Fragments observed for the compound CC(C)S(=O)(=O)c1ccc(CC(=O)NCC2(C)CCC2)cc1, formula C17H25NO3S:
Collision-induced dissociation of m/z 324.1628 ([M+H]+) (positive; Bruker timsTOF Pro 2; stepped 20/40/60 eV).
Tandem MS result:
| m/e | abundance (%) | Ion |
| ---: | ---: | ---: |
| 139.0221 | 100.0 | C7H7OS+ |
| 324.1634 | 65.3 | C17H26NO3S+ |
| 182.0278 | 63.8 | C8H8NO2S+ |
| 200.0382 | 40.8 | C8H10NO3S+ |
| 91.0547 | 32.9 | C7H7+ |
| 242.0850 | 24.9 | C11H16NO3S+ |
| 282.1163 | 16.0 | C14H20NO3S+ |
| 100.1130 | 13.6 | C6H14N+ |
CCS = 185.4
